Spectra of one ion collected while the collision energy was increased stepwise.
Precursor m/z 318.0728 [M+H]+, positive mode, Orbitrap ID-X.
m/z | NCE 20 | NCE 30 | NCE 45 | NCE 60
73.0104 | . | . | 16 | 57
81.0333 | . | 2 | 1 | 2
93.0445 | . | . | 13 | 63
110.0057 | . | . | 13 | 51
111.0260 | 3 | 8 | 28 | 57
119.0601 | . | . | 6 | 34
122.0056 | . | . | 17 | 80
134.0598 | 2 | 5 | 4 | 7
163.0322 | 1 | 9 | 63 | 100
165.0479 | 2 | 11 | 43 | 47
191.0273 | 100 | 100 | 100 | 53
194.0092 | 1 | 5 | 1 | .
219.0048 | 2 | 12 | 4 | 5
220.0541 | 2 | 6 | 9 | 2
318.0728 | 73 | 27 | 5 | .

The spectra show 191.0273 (C9H7N2OS+) as the strongest signal at low energy, with 163.0322 (C8H7N2S+) taking its place at high energy.
Determine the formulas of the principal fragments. 219.0048 C10H7N2S2+, 191.0273 C9H7N2OS+, 165.0479 C8H9N2S+, 163.0322 C8H7N2S+, 111.0260 C6H7S+, 110.0057 C5H4NS+. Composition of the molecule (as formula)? C15H15N3OS2. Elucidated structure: c1ccn(-c2nc(C)c(C(=O)NCCc3ccsc3)s2)c1.
